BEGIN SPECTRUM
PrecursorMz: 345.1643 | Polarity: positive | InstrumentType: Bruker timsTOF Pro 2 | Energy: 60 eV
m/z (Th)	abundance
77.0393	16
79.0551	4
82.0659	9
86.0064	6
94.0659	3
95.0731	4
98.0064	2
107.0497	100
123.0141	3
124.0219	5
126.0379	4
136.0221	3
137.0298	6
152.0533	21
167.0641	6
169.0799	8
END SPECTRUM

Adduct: [M+H]+
Precursor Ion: C19H25N2O2S+
Fragments: 169.0799 C8H13N2S+; 152.0533 C8H10NS+; 107.0497 C7H7O+; 82.0659 C5H8N+; 77.0393 C6H5+
Formula: C19H24N2O2S
Smiles: CC(C)Oc1ccc(CC(=O)N2CCC(c3nccs3)CC2)cc1
